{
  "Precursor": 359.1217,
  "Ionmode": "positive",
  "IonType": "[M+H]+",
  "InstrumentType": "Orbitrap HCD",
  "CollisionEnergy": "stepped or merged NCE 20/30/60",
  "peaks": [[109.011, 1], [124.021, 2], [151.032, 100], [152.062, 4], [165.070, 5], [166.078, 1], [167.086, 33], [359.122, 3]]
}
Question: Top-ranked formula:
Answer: C22H18N2OS
Question: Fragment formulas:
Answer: 167.086 C13H11+, 165.070 C13H9+, 151.032 C7H7N2S+
Question: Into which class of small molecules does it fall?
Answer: Benzene and substituted derivatives / Diphenylmethanes
Question: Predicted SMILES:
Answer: c1ccc2sc(NC(=O)CC(c3ccccc3)c3ccccc3)nc2c1
Question: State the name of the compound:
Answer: IGS-1.76
